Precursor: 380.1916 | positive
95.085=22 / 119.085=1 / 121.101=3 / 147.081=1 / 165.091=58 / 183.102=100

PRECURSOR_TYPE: [M+NH4]+. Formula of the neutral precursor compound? C16H26O9. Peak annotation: 183.102 C10H15O3+, 165.091 C10H13O2+, 95.085 C7H11+. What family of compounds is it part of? Prenol lipids / Terpene glycosides. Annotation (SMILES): CC1=C(COC2OC(CO)C(O)C(O)C2O)C(C(CO)C(=O)O)CC1. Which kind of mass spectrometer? Orbitrap ID-X. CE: NCE 15.
